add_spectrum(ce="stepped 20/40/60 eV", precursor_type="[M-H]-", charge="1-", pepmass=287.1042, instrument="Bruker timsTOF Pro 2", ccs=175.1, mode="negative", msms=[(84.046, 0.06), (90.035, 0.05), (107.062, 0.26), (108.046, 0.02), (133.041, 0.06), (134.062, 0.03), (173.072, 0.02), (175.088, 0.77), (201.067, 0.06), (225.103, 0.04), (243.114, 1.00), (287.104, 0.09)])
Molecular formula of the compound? C15H16N2O4. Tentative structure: O=C(Nc1cccc(NC(=O)C2(C(=O)O)CC2)c1)C1CC1. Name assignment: 1-[(3-cyclopropaneamidophenyl)carbamoyl]cyclopropane-1-carboxylic acid.
